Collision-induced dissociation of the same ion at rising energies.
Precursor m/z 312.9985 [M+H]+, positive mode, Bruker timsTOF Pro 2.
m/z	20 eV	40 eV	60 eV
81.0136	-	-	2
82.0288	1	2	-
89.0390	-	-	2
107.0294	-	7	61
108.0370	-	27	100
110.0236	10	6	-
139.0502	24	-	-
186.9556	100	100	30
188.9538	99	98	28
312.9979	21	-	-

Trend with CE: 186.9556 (C7H5BrF+) dominant early, 108.0370 (C7H5F+) dominant late.
fragments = 186.9556 C7H5BrF+; 139.0502 C6H7N2O2+; 108.0370 C7H5F+; 107.0294 C7H4F+
formula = C12H10BrFN2O2
smiles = Cc1cc(C(=O)NCc2cc(Br)ccc2F)on1
